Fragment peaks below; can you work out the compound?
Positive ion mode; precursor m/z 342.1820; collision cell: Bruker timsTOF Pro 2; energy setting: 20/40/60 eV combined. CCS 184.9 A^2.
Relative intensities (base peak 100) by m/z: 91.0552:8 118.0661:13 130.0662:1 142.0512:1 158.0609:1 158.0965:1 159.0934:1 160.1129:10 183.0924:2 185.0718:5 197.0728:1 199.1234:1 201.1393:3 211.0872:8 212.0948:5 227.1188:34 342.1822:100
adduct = [M+H]+
neutral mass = 341.1739
fragments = 227.1188 C14H15N2O+, 211.0872 C13H11N2O+, 91.0552 C7H7+
formula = C19H23N3O3
groups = carboxylic acid; amide; benzene ring; pyrrolidine; pyrazole
smiles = Cc1ccc(-n2ncc(C(=O)N3CCC(C(=O)O)C3)c2C(C)C)cc1
